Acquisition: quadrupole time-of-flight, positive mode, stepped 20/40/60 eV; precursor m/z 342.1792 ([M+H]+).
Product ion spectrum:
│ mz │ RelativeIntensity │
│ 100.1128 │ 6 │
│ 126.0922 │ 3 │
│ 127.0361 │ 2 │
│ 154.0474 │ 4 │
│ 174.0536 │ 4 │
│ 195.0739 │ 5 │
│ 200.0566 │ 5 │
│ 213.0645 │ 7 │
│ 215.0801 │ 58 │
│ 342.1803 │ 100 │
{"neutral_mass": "341.1715", "precursor_ion": "C17H23F3N3O+", "fragments": "215.0801 C10H10F3N2+; 213.0645 C10H8F3N2+; 200.0566 C9H7F3N2+; 174.0536 C8H7F3N+; 100.1128 C6H14N+", "formula": "C17H22F3N3O", "groups": "amide, pyrrolidine, pyrimidine, trifluoromethyl", "smiles": "Cc1nc2c(c(C(F)(F)F)n1)CC(C(=O)N1C(C)CCC1C)CC2", "name": "6-(2,5-dimethylpyrrolidine-1-carbonyl)-2-methyl-4-(trifluoromethyl)-5,6,7,8-tetrahydroquinazoline"}
